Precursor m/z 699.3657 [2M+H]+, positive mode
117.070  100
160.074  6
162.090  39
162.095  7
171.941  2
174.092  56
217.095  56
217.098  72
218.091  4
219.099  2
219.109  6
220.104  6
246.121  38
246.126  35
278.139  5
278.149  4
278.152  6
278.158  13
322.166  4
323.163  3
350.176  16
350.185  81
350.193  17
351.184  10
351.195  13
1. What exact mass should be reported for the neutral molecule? 349.1790
2. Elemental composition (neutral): C21H23N3O2
3. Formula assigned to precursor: C42H47N6O4+
4. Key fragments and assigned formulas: 350.185 C21H24N3O2+, 217.098 C12H13N2O2+, 117.070 C9H9+
5. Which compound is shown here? N-{[4-(2-oxopyrrolidin-1-yl)phenyl]methyl}-2-phenylazetidine-1-carboxamide
6. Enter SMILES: O=C1CCCN1c1ccc(CNC(=O)N2CCC2c2ccccc2)cc1
7. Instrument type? Bruker timsTOF Pro 2
8. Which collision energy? 40 eV
9. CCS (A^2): 262.5
